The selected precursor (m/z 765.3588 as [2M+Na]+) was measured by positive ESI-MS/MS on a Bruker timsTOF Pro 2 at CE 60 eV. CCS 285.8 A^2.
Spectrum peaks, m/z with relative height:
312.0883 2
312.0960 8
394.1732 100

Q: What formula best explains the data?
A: C20H25N3O4
Q: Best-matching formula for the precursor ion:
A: C40H50N6NaO8+
Q: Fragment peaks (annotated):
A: 394.1732 C20H25N3NaO4+, 312.0960 C14H15N3NaO4+
Q: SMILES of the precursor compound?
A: Cc1nnc(C2CC(O)CN2C(=O)c2ccc(OC3CCCCC3)cc2)o1
